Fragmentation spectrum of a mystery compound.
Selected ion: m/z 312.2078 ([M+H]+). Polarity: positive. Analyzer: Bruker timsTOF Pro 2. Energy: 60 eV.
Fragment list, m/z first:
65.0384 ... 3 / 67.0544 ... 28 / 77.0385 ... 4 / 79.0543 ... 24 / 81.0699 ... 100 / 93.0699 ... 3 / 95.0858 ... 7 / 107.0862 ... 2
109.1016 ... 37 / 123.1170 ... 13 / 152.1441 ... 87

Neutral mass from [M+H]+: 312.2078 - 1.0073 = 311.2005 Da.
Taking C19H25N3O from the 15 candidates at 10 ppm (+2.4 ppm error, RDBE 9).
Fragments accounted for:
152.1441 C10H18N+, loss of C9H8N2O
123.1170 C9H15+, loss of C10H11N3O
109.1016 C8H13+, loss of C11H13N3O
95.0858 C7H11+, loss of C12H15N3O
81.0699 C6H9+, loss of C13H17N3O
79.0543 C6H7+, loss of C13H19N3O
77.0385 C6H5+, loss of C13H21N3O; phenyl
67.0544 C5H7+, loss of C14H19N3O
Substructure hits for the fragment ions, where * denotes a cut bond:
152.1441 *CN1C(C)CC2CCCCC21
123.1170 *C(C)CC1CCCCC1*
95.0858 *CC1CCCCC1*
81.0699 *C1CCCCC1*
The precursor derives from 1-[(5-benzyl-1,3,4-oxadiazol-2-yl)methyl]-2-methyl-octahydro-1H-indole (C19H25N3O), SMILES CC1CC2CCCCC2N1Cc1nnc(Cc2ccccc2)o1.
